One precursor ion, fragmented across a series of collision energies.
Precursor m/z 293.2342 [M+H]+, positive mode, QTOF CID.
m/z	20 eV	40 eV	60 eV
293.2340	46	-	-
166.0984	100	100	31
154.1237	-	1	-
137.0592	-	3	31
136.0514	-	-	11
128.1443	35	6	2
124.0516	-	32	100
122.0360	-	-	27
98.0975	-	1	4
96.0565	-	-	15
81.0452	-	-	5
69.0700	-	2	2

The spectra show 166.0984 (C8H12N3O+) as the strongest signal at low energy, with 124.0516 (C5H6N3O+) taking its place at high energy.
- Propose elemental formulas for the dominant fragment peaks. 166.0984 C8H12N3O+; 137.0592 C6H7N3O+; 136.0514 C6H6N3O+; 128.1443 C8H18N+; 124.0516 C5H6N3O+; 122.0360 C5H4N3O+; 96.0565 C4H6N3+
- Which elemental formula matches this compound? C16H28N4O
- Structure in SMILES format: CCCc1cc(NC(=O)N2CCCC(CC)CC2)n(C)n1
- Title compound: 4-ethyl-N-(1-methyl-3-propyl-1H-pyrazol-5-yl)azepane-1-carboxamide
